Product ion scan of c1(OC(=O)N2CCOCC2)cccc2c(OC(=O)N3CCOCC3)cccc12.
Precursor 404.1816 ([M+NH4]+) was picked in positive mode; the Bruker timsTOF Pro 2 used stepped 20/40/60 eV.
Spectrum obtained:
picco 70.029 int. 30 C3H4NO+, picco 114.055 int. 100 C5H8NO2+, picco 387.155 int. 86 C20H23N2O6+
CCS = 199.0
